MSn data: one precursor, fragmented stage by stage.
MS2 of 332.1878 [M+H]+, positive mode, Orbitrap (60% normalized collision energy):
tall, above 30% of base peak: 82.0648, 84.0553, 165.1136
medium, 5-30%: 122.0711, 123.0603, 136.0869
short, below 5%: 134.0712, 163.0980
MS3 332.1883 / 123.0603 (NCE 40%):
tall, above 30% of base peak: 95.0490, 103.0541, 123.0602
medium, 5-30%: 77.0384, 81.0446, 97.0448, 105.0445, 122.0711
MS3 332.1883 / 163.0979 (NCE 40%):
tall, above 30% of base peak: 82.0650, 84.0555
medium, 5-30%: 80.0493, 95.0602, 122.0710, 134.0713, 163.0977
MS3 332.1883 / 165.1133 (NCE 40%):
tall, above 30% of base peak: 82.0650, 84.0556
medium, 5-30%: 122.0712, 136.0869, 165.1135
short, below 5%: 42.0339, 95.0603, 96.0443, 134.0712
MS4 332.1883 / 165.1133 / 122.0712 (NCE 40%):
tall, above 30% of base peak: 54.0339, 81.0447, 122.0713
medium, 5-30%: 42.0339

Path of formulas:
C17H23FN5O+, minus C9H15N5O gives C8H8F+
C17H23FN5O+, minus C9H12FNO gives C8H11N4+
C17H23FN5O+, minus C9H10FNO gives C8H13N4+, minus C2H5N gives C6H8N3+
Question: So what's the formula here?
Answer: C17H22FN5O
Question: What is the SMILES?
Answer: c1(C2CCN(CC(=O)NCc3ccc(C)c(F)c3)C2)n[nH]c(C)n1
